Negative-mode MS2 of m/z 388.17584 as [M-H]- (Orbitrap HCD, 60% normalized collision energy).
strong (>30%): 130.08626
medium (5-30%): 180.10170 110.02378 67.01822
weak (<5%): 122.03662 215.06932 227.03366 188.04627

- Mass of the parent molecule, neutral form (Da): 389.1838
- Fragmentation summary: 215.06932 C13H11O3-; 130.08626 C6H12NO2-; 122.03662 C7H6O2-; 110.02378 C5H4NO2-
- Chemical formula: C21H27NO6
- Unsaturation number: 9
- Identify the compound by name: EiM07-28543
- Output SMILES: COc1ccc2c(C)c(CCC(=O)NC(CC(C)C)C(=O)O)c(=O)oc2c1C
